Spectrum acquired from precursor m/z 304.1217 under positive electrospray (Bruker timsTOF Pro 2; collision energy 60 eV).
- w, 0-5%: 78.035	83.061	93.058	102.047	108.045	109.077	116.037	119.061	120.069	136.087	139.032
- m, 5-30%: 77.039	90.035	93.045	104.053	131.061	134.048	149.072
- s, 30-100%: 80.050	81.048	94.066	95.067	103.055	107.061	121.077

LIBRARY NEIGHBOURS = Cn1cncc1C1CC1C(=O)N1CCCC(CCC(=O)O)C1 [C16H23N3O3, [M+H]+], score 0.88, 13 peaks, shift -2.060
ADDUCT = [M+H]+
FORMULA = C16H18ClN3O
SMILES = Cn1cncc1C1CC1C(=O)NCCc1cccc(Cl)c1
